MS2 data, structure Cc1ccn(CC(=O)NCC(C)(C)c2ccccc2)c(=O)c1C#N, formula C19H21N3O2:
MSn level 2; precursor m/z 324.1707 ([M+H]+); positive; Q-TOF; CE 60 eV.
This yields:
63.022[22]
65.038[60]
77.038[36] "C6H5+"
80.049[160] "C5H6N+"
90.034[159] "C6H4N+"
91.054[302]
92.050[441] "C6H6N+"
93.046[61] "C5H5N2+"
104.051[28] "C7H6N+"
105.045[217] "C6H5N2+"
117.045[820] "C7H5N2+"
119.061[999] "C7H7N2+"
121.041[29] "C6H5N2O+"
135.055[36] "C7H7N2O+"
147.056[502] "C8H7N2O+"
